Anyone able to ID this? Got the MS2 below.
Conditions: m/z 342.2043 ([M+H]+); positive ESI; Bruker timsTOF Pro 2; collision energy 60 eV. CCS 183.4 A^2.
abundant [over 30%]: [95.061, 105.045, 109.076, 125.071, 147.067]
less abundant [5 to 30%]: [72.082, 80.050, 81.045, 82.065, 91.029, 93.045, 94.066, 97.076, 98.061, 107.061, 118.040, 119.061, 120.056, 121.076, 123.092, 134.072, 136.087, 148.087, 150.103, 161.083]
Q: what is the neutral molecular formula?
C17H23N7O
What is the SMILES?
CCN1CCOC(CNc2nc(C)cc(C#N)n2)C1c1cnn(C)c1
